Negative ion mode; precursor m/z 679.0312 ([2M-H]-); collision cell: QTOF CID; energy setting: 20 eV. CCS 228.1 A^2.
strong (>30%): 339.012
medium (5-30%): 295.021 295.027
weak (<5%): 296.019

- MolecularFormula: C13H12N2O5S2
